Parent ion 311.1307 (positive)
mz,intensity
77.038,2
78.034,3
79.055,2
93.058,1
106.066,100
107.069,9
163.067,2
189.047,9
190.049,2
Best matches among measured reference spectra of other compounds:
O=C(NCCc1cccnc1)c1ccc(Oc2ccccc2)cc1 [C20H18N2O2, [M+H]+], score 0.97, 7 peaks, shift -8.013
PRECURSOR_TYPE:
[M+H]+
Candidate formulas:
C17H15FN4O (+1.4 ppm), C9H16F6N4O (+1.9 ppm), C14H21F3O2S (+6.4 ppm); 40 CHNOPSFCl formulas within 10 ppm
Provide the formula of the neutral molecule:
C17H15FN4O
Determine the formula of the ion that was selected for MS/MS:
C17H16FN4O+
Proposed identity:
3-(2-fluorophenyl)-N-[2-(pyridin-3-yl)ethyl]-1H-pyrazole-4-carboxamide
Q: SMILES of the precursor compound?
O=C(NCCc1cccnc1)c1c[nH]nc1-c1ccccc1F
MS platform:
Bruker timsTOF Pro 2
Collision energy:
40 eV
Collision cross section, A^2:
167.7
